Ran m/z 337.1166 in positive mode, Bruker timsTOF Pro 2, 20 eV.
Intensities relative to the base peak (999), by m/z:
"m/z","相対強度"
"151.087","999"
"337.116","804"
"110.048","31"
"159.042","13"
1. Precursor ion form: [M+H]+
2. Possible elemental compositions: C13H21ClN2O6 (+1.5 ppm), C17H15F3N2O2 (+2.3 ppm), C15H23F2O2PS (-9.3 ppm), C7H19F3N8S2 (-9.8 ppm); 82 CHNOPSFCl formulas within 10 ppm
3. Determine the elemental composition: C17H15F3N2O2
4. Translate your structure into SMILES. CC1CN(C(=O)Cc2ccc(C(F)(F)F)cc2)c2cccnc2O1
